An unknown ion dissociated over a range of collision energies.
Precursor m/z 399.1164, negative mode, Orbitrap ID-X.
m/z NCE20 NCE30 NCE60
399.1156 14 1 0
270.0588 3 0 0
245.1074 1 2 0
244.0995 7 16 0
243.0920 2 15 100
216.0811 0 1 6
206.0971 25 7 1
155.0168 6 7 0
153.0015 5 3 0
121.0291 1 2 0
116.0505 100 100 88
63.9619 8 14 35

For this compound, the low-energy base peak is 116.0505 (C8H6N-) and the high-energy base peak is 243.0920 (C17H11N2-).
PRECURSOR_TYPE:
[M-H]-
Which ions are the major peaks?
244.0995 C17H12N2-, 243.0920 C17H11N2-, 206.0971 C15H12N-, 116.0505 C8H6N-, 63.9619 O2S-
Top-ranked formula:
C24H20N2O2S
Proposed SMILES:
O=S(=O)(Cc1ccccc1)N1C=Cc2ccccc2C1c1c[nH]c2ccccc12
What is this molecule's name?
IBR2
